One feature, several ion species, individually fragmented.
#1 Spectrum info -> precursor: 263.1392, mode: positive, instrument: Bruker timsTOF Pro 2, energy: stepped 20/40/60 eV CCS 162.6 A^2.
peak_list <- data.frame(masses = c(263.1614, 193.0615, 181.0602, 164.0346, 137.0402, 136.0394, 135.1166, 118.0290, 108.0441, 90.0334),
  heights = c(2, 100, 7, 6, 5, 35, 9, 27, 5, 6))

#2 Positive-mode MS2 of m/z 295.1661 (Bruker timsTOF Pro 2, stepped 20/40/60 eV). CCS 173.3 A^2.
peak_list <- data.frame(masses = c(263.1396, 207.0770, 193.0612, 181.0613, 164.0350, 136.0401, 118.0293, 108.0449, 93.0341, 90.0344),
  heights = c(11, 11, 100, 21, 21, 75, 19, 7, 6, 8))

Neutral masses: 294.1581 from 263.1392 as [M+H-CH3OH]+; 294.1588 from 295.1661 as [M+H]+.
- Which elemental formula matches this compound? C15H22N2O4
- Fragment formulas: from the [M+H]+ precursor, 193.0612 C9H9N2O3+; 181.0613 C8H9N2O3+; 164.0350 C8H6NO3+; 136.0401 C7H6NO2+; 118.0293 C7H4NO+
- SMILES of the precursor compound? COC(CNC(=O)c1ccc(C(=O)O)c(C)n1)C(C)(C)C
